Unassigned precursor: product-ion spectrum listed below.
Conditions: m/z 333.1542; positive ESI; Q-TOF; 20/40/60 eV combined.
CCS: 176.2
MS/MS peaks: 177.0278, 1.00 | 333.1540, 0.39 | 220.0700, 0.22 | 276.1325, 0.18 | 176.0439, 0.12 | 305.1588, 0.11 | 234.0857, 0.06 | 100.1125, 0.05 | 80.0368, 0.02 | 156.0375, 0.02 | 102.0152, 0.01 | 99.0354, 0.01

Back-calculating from [M+H]+, 333.1542 - 1.0073 yields a neutral mass of 332.1469 Da.
49 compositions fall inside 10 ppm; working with C14H19F3N4O2 (+2.7 ppm; RDBE 6).
Which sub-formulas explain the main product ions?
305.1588 C13H20F3N4O+, loss of carbon monoxide (CO)
276.1325 C12H17F3N3O+, loss of C2H3NO
220.0700 C8H9F3N3O+, loss of C6H11NO
177.0278 C6H4F3N2O+, loss of C8H16N2O
176.0439 C6H5F3N3+, loss of C8H15NO2
The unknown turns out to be 4-[1-methyl-5-(trifluoromethyl)-1H-pyrazole-3-carbonyl]-1-(2-methylpropyl)piperazin-2-one; its formula is C14H19F3N4O2 and its SMILES is c1c(C(=O)N2CCN(CC(C)C)C(=O)C2)nn(C)c1C(F)(F)F.
